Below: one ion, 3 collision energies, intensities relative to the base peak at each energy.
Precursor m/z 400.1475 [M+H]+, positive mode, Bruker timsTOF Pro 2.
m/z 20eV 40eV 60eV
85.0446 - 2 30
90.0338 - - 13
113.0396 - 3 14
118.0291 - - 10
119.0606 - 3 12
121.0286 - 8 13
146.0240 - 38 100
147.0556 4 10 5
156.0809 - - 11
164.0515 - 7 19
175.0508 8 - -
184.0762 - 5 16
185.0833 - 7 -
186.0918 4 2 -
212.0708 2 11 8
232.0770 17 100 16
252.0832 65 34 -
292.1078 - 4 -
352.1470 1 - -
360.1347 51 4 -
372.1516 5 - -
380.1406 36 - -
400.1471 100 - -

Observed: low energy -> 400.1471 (C21H20F2N3O3+) base peak; high energy -> 146.0240 (C8H4NO2+) base peak.
Fragments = 380.1406 C21H19FN3O3+, 360.1347 C21H18N3O3+, 252.0832 C13H12F2NO2+, 232.0770 C13H11FNO2+, 212.0708 C13H10NO2+, 184.0762 C12H10NO+, 147.0556 C8H7N2O+, 146.0240 C8H4NO2+
Formula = C21H19F2N3O3
Smiles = c1(C(=O)N2CC(=O)Nc3ccccc32)ccc(NC(=O)C2(C(C)(F)F)CC2)cc1
